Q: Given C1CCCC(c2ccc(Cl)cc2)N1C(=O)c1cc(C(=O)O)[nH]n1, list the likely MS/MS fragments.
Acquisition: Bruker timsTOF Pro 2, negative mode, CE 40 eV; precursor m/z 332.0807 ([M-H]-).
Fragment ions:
261.0799 (100)
219.0332 (71)
218.0732 (47)
271.0646 (44) = C15H12ClN2O-
176.0833 (20) = C9H10N3O-
220.0535 (19) = C12H11ClNO-
110.9997 (15) = C6H4Cl-
247.0654 (12)
192.0582 (11) = C11H11ClN-
288.0919 (9) = C15H15ClN3O-
65.9989 (8)
243.0693 (7)
